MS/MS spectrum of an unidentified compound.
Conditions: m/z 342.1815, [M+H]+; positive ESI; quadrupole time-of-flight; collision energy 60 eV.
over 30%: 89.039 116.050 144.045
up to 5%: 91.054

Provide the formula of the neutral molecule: C19H23N3O3
What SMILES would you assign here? Cc1cc(C#N)ccc1C(=O)N1CCC(C2CCC(C(N)=O)O2)CC1
